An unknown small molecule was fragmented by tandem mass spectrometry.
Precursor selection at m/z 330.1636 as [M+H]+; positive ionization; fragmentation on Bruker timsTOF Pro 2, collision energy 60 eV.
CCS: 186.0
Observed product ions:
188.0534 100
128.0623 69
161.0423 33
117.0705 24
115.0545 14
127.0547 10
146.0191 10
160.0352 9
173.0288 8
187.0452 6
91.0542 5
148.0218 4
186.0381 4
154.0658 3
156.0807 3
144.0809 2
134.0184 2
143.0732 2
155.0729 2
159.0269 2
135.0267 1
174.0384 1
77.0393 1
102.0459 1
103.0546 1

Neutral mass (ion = [M+H]+): 330.1636 - 1.0073 = 329.1563 Da.
41 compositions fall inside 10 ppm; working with C18H23N3OS (+0.4 ppm; RDBE 9).
Fragment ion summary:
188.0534 C11H10NS+, loss of C7H14N2O
187.0452 C11H9NS+, loss of C7H15N2O
173.0288 C10H7NS+, loss of C8H17N2O
117.0705 C9H9+, loss of C9H15N3OS
115.0545 C9H7+, loss of C9H17N3OS
Fragmentation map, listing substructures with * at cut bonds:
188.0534 *Cc1ccc(-c2scnc2C)cc1
187.0452 *Cc1ccc(-c2scnc2C)cc1
173.0288 *c1ccc(-c2scnc2C)cc1
Match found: C18H23N3OS / Cc1ncsc1-c1ccc(CN2CCNC(=O)C2C(C)C)cc1
